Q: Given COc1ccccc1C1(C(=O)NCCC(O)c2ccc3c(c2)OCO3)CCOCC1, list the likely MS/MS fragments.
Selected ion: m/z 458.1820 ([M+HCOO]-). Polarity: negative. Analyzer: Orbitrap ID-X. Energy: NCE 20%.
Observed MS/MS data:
**abundant, above 30% of base peak** 44.9976 [CHO2-], 412.1758 [C23H26NO6-]
**less abundant, 5-30%** 202.0861, 204.1021 [C12H14NO2-]
